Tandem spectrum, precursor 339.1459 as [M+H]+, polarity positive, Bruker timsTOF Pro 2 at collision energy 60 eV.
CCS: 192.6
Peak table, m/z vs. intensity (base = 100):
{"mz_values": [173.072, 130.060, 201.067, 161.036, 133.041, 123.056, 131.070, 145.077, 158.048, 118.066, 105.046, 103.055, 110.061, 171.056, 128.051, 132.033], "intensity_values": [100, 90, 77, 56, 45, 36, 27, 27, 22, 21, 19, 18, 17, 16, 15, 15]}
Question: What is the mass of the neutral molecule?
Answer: 338.1379
Question: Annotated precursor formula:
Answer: C18H19N4O3+
Question: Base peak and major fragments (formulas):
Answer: 201.067 C11H9N2O2+; 173.072 C10H9N2O+; 161.036 C8H5N2O2+
Question: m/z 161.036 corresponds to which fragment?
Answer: C8H5N2O2+
Question: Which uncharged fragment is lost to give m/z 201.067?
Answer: C7H10N2O
Question: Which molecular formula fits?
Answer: C18H18N4O3
Question: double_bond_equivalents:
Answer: 12
Question: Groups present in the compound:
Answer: amide; methoxy; benzene ring; pyridine; imidazole
Question: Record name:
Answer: 1-cyclopropyl-N-[(3-methoxypyridin-4-yl)methyl]-2-oxo-2,3-dihydro-1H-1,3-benzodiazole-5-carboxamide
Question: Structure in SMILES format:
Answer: COc1cnccc1CNC(=O)c1ccc2c(c1)[nH]c(=O)n2C1CC1
